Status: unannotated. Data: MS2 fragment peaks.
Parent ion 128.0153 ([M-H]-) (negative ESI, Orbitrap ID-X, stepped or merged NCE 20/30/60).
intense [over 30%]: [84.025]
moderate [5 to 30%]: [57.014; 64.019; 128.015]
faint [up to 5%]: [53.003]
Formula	C5H4FNO2
Smiles	O=C(O)c1cc(F)c[nH]1
